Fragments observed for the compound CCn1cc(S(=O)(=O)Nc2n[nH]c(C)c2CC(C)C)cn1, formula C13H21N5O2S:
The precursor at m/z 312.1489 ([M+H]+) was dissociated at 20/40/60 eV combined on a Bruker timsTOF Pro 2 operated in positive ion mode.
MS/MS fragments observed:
110.072 1.000 C5H8N3+ / 153.127 0.261 / 159.023 0.123 / 312.149 0.318 C13H22N5O2S+
CCS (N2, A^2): 172.0
